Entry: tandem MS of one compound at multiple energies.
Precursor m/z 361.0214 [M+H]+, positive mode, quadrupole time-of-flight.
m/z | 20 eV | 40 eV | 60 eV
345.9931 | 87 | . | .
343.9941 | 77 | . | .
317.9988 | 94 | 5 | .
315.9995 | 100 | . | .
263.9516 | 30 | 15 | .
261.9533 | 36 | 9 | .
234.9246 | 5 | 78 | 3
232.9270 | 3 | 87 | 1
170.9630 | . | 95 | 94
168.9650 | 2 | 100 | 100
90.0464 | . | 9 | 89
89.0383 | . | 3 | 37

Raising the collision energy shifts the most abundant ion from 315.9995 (C12H15BrNO2S+) to 168.9650 (C7H6Br+).
fragments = 343.9941 C13H15BrNO3S+, 315.9995 C12H15BrNO2S+, 261.9533 C8H9BrNO2S+, 232.9270 C7H6BrO2S+, 168.9650 C7H6Br+, 90.0464 C7H6+, 89.0383 C7H5+
formula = C13H17BrN2O3S
smiles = Cc1cc(S(=O)(=O)N2CCC(C(N)=O)CC2)ccc1Br
